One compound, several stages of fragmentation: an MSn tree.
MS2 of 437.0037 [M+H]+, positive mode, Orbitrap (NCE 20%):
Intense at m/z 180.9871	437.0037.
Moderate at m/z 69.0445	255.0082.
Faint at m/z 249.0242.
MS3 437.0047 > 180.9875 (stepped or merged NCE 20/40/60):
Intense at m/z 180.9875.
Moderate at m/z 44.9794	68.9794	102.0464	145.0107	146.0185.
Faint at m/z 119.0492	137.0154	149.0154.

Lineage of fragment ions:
C20H16Cl3N2OS+ -(C11H10Cl2N2O)-> C9H6ClS+
What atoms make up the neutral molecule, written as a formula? C20H15Cl3N2OS
Best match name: Sertaconazole
Output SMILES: Clc1ccc(C(Cn2ccnc2)OCc2csc3c(Cl)cccc23)c(Cl)c1
